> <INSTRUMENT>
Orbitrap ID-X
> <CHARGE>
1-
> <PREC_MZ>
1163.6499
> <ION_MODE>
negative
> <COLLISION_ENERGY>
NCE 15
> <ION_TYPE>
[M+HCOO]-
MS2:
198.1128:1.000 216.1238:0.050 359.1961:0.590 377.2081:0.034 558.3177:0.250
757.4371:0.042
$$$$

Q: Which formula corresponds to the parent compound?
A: C60H90N6O14
Q: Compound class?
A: Depsipeptides
Q: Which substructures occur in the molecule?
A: lactone, lactam, aniline nitrogen, benzene ring, morpholine
Q: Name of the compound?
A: Emodepside
Q: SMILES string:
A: CC(C)CC1C(=O)OC(Cc2ccc(N3CCOCC3)cc2)C(=O)N(C)C(CC(C)C)C(=O)OC(C)C(=O)N(C)C(CC(C)C)C(=O)OC(Cc2ccc(N3CCOCC3)cc2)C(=O)N(C)C(CC(C)C)C(=O)OC(C)C(=O)N1C
